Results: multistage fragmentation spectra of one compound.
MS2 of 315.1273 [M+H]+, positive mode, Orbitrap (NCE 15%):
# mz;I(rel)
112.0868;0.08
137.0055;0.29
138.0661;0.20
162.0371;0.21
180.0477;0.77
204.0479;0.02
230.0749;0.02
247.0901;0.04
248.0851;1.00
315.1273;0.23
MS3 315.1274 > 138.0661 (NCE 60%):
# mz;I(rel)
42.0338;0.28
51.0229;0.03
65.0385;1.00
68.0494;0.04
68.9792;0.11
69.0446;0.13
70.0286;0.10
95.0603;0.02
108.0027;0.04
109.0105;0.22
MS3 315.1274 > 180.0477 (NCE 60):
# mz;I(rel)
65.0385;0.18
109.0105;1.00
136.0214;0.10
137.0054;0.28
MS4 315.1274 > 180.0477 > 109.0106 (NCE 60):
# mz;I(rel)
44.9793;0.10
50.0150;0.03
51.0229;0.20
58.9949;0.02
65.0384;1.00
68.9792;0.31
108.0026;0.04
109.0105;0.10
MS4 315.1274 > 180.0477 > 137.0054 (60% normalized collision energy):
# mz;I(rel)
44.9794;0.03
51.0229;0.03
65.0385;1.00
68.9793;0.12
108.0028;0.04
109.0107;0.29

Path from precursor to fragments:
C16H19N4OS+ -(C10H11NS)-> C6H8N3O+
C16H19N4OS+ -(C7H9N3)-> C9H10NOS+ -(C3H5NO)-> C6H5S+
C16H19N4OS+ -(C7H9N3)-> C9H10NOS+ -(C2H5N)-> C7H5OS+
Formula	C16H18N4OS
Smiles	O=C(CC(c1ccsc1)n1cccc1)NCCn1cccn1
